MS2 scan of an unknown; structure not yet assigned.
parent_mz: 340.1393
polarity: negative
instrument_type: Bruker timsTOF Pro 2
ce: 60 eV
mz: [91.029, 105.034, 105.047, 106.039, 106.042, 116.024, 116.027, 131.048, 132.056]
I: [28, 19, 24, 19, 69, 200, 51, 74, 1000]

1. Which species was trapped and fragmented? [M-H]-
2. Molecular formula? C15H18F3N5O
3. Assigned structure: Cc1nc(C(=O)N2CCC(C(F)(F)F)C(CN)C2)c2cc[nH]c2n1
